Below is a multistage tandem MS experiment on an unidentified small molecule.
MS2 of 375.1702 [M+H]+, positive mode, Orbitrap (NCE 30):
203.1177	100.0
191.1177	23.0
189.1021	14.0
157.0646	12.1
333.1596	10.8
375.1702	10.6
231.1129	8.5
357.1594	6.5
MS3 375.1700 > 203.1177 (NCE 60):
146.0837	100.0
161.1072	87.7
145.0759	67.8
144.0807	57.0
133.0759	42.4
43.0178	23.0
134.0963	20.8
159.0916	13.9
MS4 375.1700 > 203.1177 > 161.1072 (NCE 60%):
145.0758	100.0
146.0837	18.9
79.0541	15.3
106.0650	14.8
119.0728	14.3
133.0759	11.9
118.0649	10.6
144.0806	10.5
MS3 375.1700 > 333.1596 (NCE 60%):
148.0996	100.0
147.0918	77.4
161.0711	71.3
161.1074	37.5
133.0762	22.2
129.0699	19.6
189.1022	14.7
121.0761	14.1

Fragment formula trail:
C23H23N2O3+ -(C11H8O2)-> C12H15N2O+ -(C2H2O)-> C10H13N2+
C23H23N2O3+ -(C2H2O)-> C21H21N2O2+
FORMULA: C23H22N2O3
SMILES: CC(=O)N1CCCc2ccc(NC(=O)COc3ccc4ccccc4c3)cc21
